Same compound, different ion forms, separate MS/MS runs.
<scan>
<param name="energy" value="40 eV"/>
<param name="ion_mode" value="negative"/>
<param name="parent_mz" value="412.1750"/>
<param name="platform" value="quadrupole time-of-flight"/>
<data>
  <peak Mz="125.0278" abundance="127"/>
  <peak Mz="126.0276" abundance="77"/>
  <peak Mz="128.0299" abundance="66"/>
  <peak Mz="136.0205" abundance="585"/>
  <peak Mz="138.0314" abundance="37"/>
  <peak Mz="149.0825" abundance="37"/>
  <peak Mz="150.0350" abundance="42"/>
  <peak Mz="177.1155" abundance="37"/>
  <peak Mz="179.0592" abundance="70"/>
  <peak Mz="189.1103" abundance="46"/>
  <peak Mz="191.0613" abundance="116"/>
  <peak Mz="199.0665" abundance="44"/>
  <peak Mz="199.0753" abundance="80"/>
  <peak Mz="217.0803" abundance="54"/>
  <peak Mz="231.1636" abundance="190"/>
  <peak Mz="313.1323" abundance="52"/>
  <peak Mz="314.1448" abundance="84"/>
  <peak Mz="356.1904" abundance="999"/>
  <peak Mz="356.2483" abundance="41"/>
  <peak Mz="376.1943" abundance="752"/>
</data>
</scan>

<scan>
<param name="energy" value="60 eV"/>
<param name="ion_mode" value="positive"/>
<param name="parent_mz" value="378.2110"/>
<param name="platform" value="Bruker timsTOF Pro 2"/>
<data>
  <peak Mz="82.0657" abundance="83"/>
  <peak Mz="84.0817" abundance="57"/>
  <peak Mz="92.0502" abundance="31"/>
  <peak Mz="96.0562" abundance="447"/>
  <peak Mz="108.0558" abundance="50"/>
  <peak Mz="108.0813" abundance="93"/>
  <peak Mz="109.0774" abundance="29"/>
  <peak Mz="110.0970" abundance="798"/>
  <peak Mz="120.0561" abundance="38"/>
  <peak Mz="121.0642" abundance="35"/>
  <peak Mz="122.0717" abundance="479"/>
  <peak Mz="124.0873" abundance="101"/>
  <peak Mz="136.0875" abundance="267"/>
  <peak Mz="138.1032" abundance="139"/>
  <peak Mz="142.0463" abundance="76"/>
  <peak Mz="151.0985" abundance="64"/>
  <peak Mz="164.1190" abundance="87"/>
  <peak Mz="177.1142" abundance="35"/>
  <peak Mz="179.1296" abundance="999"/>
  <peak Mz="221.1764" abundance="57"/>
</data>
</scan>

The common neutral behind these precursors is 377.2056 from 412.1750 as [M+Cl]-; 377.2037 from 378.2110 as [M+H]+.
FORMULA	C19H25F2N5O
FRAGMENTS	from the [M+H]+ precursor, 179.1296 C9H15N4+; 124.0873 C6H10N3+; 122.0717 C6H8N3+; 110.0970 C7H12N+; 108.0813 C7H10N+
SMILES	CC(C(=O)Nc1cc(F)ccc1F)N1CCCC(c2nncn2C(C)C)C1
